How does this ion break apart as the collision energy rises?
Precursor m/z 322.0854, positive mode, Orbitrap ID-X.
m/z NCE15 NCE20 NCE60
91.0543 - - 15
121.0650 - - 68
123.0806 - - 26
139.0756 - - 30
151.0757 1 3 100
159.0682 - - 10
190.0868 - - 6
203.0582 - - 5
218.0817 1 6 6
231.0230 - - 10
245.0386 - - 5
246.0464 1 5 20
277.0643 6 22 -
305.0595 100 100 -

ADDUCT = [M+H]+
FRAGMENTS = 305.0595 C14H13N2O4S+, 277.0643 C13H13N2O3S+, 246.0464 C12H10N2O2S+, 231.0230 C11H7N2O2S+, 139.0756 C8H11O2+, 121.0650 C8H9O+, 91.0543 C7H7+
FORMULA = C14H15N3O4S
SMILES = COc1ccc(OC)c(-c2cc(=O)[nH]c(=S)n2CC(N)=O)c1
